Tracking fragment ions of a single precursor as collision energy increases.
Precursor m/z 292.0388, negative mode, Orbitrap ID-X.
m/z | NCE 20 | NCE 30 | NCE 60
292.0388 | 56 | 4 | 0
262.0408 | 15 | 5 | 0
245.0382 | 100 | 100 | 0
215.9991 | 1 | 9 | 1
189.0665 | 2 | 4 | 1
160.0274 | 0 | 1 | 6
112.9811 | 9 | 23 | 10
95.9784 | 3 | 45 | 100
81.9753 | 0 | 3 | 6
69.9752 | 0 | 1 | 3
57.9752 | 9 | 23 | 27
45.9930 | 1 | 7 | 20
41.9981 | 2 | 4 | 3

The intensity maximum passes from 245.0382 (C12H9N2O2S-) at low energy to 95.9784 (C3N2S-) at high energy.
State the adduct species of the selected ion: [M-H]-
Which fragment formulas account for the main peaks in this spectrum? 262.0408 C12H10N2O3S-; 245.0382 C12H9N2O2S-; 112.9811 C3HN2OS-; 95.9784 C3N2S-; 45.9930 NO2-
Which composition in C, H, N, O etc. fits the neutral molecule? C12H11N3O4S
Structure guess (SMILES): c1nc(NC(=O)c2ccc(OCC)cc2)sc1[N+](=O)[O-]
